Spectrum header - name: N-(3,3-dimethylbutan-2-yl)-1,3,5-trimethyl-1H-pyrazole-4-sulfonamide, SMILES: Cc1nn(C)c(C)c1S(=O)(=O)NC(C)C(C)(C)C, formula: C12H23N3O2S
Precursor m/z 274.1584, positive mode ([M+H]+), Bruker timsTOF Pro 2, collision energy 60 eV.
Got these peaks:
high (over 30%): 109.0763 [C6H9N2+] | mid (5 to 30%): 82.0650 [C5H8N+]	95.0605 [C5H7N2+]	111.0919 [C6H11N2+] | low (up to 5%): 68.0493	70.0649	80.0496 [C5H6N+]	94.0647 [C6H8N+]	125.0717
